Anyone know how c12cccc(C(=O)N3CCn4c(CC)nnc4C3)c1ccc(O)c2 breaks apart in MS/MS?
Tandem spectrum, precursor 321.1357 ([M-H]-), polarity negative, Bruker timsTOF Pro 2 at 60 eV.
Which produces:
{141.0339 / 11; 142.0423 / 100; 143.0502 / 69; 156.0570 / 9; 212.0697 / 14; 263.0806 / 10}
CCS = 199.0
